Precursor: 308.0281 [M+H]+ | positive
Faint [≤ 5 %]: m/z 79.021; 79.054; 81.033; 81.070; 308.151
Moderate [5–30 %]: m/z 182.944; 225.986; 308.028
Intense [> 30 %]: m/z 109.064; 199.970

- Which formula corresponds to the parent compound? C14H14BrNO2
- How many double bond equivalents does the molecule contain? 8
- Please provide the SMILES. c1c(Br)cccc1C(=O)NC(C)Cc1ccoc1
- Instrument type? Orbitrap ID-X
- CE: 15% (normalized)
